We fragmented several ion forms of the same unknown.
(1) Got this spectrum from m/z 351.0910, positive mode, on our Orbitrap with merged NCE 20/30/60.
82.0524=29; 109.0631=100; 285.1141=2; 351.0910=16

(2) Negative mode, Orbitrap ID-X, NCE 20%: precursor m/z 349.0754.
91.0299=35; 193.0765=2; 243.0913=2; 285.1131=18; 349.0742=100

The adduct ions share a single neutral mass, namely 350.0837 from 351.0910 as [M+H]+; 350.0827 from 349.0754 as [M-H]-.
Question: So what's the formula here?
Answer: C18H14N4O2S
Question: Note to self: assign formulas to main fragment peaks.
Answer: from the [M-H]- precursor, 91.0299 C5H3N2-
Question: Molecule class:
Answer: Benzenoids > Benzene and substituted derivatives > Biphenyls and derivatives
Question: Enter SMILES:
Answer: N#Cc1ccc(-c2ccc(S(=O)(=O)Nc3cccc(N)n3)cc2)cc1
